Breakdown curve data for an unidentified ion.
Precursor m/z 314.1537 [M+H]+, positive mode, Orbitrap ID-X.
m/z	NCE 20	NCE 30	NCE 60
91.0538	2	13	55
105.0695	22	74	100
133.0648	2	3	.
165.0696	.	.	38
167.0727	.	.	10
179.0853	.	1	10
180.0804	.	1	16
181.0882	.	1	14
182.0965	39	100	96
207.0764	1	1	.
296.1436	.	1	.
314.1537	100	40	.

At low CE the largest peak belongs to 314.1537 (C22H20NO+); by high CE, 105.0695 (C8H9+) is largest.
1. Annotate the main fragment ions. 182.0965 C13H12N+, 181.0882 C13H11N+, 180.0804 C13H10N+, 165.0696 C13H9+, 105.0695 C8H9+, 91.0538 C7H7+
2. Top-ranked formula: C22H19NO
3. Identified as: N-(9H-fluoren-2-yl)-3-phenylpropanamide
4. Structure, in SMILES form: O=C(CCc1ccccc1)Nc1ccc2c(c1)Cc1ccccc1-2
